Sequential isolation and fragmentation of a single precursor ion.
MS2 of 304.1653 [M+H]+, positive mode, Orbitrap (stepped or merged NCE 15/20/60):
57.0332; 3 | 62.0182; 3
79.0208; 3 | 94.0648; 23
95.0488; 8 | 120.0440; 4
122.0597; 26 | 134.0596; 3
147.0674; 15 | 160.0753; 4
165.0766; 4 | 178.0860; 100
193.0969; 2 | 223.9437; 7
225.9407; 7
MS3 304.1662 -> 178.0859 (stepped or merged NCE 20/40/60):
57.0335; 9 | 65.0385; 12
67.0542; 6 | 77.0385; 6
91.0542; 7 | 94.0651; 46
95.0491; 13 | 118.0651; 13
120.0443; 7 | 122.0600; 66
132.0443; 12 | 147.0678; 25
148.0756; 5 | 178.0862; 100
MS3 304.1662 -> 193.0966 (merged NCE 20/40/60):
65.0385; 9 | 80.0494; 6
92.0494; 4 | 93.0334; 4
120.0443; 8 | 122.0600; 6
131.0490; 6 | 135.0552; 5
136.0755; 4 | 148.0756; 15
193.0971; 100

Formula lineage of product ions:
C16H22N3O3+ -(C6H10N2O)-> C10H12NO2+
C16H22N3O3+ -(C6H9NO)-> C10H13N2O2+
Give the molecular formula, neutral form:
C16H21N3O3
SMILES:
CC(C)Cc1noc(CN2CC(CO)Oc3ccccc32)n1
Chemical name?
(4-{[3-(2-methylpropyl)-1,2,4-oxadiazol-5-yl]methyl}-3,4-dihydro-2H-1,4-benzoxazin-2-yl)methanol
